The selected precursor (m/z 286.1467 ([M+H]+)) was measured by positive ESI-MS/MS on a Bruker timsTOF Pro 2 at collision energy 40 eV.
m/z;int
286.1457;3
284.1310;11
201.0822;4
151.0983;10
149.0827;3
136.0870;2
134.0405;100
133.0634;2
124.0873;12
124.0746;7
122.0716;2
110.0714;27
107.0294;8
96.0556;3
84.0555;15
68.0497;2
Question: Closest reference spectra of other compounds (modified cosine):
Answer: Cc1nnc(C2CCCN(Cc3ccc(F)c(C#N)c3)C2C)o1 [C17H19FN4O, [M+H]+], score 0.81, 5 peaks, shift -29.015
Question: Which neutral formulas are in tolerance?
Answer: C15H16FN5 (+1.6 ppm), C11H21F2NO5 (+2.3 ppm), C11H25Cl2N3O (+6.9 ppm), C11H22ClF2N3O (-8.8 ppm); 21 CHNOPSFCl formulas within 10 ppm
Question: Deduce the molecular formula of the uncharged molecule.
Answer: C15H16FN5
Question: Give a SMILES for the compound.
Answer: c1(C2CCN(Cc3cc(C#N)ccc3F)C2)n[nH]c(C)n1
